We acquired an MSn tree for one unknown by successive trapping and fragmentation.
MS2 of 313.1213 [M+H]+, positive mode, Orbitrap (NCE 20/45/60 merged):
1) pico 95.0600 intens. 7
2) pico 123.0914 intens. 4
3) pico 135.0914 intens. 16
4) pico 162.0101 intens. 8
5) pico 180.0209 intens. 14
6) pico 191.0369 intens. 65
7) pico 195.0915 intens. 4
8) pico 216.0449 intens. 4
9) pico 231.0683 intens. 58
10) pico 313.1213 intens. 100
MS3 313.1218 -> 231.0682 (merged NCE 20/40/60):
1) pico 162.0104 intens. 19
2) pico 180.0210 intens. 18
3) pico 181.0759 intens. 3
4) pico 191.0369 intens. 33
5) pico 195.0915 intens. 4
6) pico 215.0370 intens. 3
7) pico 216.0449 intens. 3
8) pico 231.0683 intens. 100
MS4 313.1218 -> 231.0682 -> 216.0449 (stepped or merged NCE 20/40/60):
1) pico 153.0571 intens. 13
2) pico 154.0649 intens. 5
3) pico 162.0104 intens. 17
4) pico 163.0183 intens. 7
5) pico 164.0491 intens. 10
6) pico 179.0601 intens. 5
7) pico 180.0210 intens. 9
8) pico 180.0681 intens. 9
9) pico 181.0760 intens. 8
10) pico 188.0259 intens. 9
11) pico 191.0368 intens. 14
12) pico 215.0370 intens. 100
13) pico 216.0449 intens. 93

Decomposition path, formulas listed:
C17H18ClN4+ -(C4H6N2)-> C13H12ClN2+ -(CH3)-> C12H9ClN2+
Q: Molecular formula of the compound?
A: C17H17ClN4
Q: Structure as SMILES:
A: c1nn(CC2CN(c3ccc4cc(Cl)ccc4n3)C2)cc1C
